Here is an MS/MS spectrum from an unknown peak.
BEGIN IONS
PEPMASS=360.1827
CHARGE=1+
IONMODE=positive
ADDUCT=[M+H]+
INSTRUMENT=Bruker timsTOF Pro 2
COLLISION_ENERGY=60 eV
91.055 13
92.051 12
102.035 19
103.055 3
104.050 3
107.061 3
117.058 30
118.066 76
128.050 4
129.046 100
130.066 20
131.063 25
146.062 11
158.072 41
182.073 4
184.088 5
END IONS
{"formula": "C21H21N5O", "smiles": "n1c(NCC2CC(=O)N(C3CC3)C2c2cccnc2)cnc2ccccc12", "name": "(4S,5R)-1-cyclopropyl-5-(pyridin-3-yl)-4-{[(quinoxalin-2-yl)amino]methyl}pyrrolidin-2-one"}
